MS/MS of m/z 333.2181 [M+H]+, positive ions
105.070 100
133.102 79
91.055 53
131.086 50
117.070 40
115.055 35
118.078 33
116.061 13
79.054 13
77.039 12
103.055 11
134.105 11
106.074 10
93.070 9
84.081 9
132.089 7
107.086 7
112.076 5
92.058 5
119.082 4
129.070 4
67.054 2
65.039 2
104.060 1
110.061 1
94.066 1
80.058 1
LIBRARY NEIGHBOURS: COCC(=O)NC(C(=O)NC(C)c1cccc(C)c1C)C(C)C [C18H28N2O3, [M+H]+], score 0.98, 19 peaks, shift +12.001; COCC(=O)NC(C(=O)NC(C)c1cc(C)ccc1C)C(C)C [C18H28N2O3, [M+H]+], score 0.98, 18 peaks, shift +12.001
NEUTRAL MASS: 332.2100
CANDIDATE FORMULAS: C12H28N8OS (+0.4 ppm), C19H28N2O3 (+2.5 ppm), C18H33ClO3 (-3.0 ppm); 19 CHNOPSFCl formulas within 10 ppm
FORMULA: C19H28N2O3
GROUPS: amide; carbamate; benzene ring; piperidine
SMILES: CCOC(=O)N1CCC(C(=O)NC(C)c2cc(C)ccc2C)CC1
INSTRUMENT: Bruker timsTOF Pro 2
COLLISION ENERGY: 60 eV
CCS: 185.8
